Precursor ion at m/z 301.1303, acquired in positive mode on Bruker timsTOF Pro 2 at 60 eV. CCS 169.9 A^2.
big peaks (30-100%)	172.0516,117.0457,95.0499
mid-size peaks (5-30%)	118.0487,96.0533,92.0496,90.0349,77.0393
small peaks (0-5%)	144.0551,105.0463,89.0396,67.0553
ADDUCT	[M+H]+
NEUTRAL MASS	300.1222
PRECURSOR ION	C15H17N4O3+
FRAGMENTS	172.0516 C9H6N3O+, 95.0499 C6H7O+, 92.0496 C6H6N+, 90.0349 C6H4N+, 77.0393 C6H5+
DIAGNOSTIC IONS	77.0393 = phenyl
FORMULA	C15H16N4O3
RDBE	10
GROUPS	carboxylic acid, amide, benzene ring
SMILES	O=C(NC1CCCC1C(=O)O)c1ncn(-c2ccccc2)n1
NAME	rac-(1R,2S)-2-(1-phenyl-1H-1,2,4-triazole-3-amido)cyclopentane-1-carboxylic acid
